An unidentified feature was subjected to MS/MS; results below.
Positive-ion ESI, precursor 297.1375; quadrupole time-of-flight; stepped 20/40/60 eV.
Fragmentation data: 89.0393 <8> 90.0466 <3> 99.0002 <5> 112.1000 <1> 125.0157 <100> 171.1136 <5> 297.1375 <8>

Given [M+H]+, one obtains M = 297.1375 - 1.0073 = 296.1302 Da.
28 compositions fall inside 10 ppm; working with C15H21ClN2O2 (+3.6 ppm; RDBE 6).
Explaining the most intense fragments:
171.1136 C8H15N2O2+, loss of C7H7Cl
125.0157 C7H6Cl+, loss of C8H16N2O2; chlorobenzyl
89.0393 C7H5+, loss of C8H17ClN2O2
Possible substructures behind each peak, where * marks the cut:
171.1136 *OCC(=O)N1CC(C)NC(C)C1
125.0157 *Cc1ccccc1Cl
89.0393 *Cc1ccccc1*
Hence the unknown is CC1CN(C(=O)COCc2ccccc2Cl)CC(C)N1, corresponding to C15H21ClN2O2.
